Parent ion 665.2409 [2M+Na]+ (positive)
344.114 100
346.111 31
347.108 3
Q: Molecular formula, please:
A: C16H20ClN3O2
Q: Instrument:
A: Bruker timsTOF Pro 2
Q: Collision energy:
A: 40 eV
Q: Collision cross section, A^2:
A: 243.1
